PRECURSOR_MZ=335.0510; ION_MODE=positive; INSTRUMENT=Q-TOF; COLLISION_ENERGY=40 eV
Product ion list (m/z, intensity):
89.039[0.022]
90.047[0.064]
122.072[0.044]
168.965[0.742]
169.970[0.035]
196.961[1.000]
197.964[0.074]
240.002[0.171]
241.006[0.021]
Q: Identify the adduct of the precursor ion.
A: [M+H]+
Q: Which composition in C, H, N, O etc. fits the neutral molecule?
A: C14H15BrN4O
Q: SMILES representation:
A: Cc1ccc(Br)cc1C(=O)NCCNc1cnccn1
